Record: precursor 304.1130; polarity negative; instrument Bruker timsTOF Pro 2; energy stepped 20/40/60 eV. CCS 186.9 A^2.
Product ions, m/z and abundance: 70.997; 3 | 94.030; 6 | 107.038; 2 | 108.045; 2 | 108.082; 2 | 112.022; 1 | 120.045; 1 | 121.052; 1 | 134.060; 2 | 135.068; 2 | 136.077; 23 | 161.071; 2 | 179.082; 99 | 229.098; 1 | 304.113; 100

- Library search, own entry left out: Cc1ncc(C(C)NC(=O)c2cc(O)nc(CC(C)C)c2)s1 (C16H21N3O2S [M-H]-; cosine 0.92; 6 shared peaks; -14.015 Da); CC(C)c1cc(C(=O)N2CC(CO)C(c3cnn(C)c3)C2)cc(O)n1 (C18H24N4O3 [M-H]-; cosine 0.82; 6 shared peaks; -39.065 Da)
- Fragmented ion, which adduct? [M-H]-
- Provide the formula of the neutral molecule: C15H19N3O2S
- Fragment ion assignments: 179.082 C9H11N2O2-; 136.077 C8H10NO-; 94.030 C5H4NO-
- Write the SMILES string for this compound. c1c(C(=O)NCc2sc(C)nc2C)cc(O)nc1C(C)C
